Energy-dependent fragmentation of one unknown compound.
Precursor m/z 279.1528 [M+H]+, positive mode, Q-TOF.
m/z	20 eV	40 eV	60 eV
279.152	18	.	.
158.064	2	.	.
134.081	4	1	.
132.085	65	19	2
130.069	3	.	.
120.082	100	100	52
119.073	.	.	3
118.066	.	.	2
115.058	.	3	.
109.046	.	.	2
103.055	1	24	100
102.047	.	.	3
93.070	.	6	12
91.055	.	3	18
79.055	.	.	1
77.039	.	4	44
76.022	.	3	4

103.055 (C8H7+) becomes the base peak at high energy, while 120.082 (C8H10N+) holds that role at low energy.
Question: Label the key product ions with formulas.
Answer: 132.085 C6H14NS+, 120.082 C8H10N+, 103.055 C8H7+, 93.070 C7H9+, 91.055 C7H7+, 77.039 C6H5+
Question: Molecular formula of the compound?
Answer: C15H22N2OS
Question: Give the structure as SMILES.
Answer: CCC1CN(C(=O)C(N)Cc2ccccc2)CCS1
